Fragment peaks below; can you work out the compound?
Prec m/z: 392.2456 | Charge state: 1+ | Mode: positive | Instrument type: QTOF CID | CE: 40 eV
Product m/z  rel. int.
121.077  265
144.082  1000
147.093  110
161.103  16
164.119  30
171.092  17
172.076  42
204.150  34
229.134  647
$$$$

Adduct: [M+H]+
Fragments: 229.134 C14H17N2O+, 204.150 C12H18N3+, 172.076 C11H10NO+, 164.119 C9H14N3+, 147.093 C9H11N2+, 144.082 C10H10N+, 121.077 C7H9N2+
Formula: C23H29N5O
Groups: amide, tertiary amine, aniline nitrogen, benzene ring, pyridine, indole, piperazine
Smiles: n1(C)cc(CC(=O)NC(C)CN2CCN(c3ccccn3)CC2)c2ccccc21
